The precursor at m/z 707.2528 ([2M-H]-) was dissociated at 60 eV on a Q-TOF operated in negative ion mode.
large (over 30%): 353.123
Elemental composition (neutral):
C16H17F3N4O2
Which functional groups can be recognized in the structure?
amide, pyridine, piperidine, imidazole, trifluoromethyl
Please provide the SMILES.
c1cc(C(=O)N2CCCC(c3nc(C(F)(F)F)cn3C)C2)cc(=O)[nH]1
